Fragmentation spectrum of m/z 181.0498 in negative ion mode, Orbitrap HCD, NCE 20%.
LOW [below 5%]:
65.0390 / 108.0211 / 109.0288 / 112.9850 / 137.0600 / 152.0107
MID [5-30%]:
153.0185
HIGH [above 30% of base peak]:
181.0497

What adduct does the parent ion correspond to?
[M-H]-
Candidate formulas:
C4H11ClN4O2 (+0.1 ppm), C10H11FS (+2.9 ppm), C7H12F2OS (-3.4 ppm), C9H10O4 (-4.6 ppm)
Proposed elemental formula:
C9H10O4
Which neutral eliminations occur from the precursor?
C2H4 (ethylene) to 153.0185
Substructure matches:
ester; phenol; benzene ring
Substance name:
Ethyl 3,5-dihydroxybenzoate
Deduced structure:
CCOC(=O)c1cc(O)cc(O)c1
